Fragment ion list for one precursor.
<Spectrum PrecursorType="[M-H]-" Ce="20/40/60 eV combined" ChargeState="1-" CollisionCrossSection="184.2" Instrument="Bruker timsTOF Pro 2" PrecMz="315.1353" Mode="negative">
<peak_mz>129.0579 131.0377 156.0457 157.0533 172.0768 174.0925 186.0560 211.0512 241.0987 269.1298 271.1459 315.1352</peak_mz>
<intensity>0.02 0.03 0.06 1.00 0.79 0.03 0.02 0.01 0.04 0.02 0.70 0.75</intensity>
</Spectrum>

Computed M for [M-H]-: 315.1353 + 1.0073 = 316.1426
Within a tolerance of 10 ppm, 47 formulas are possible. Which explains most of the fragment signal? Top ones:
C17H20N2O4 +0.9 ppm, 100%
C9H24N4O6S +2.9 ppm, 97%
C11H21N6O3P +4.1 ppm, 97%
C10H17FN8O3 +5.7 ppm, 98%
best_formula=C17H20N2O4 ppm_error=+0.9 rdbe=9
Fragment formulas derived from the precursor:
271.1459 C16H19N2O2-, loss of carbon dioxide (CO2)
241.0987 C14H13N2O2-, loss of C3H6O2
172.0768 C11H10NO-, loss of C6H9NO3
157.0533 C10H7NO-, loss of C7H12NO3
156.0457 C10H6NO-, loss of C7H13NO3
Proposed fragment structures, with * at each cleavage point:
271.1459 *C(NC(=O)c1cc2ccc(OC)cc2nc1C)C(C)C
172.0768 *c1cc2ccc(OC)cc2nc1C
With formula C17H20N2O4, the structure that explains the spectrum is COc1ccc2cc(C(=O)NC(C(=O)O)C(C)C)c(C)nc2c1.
Heads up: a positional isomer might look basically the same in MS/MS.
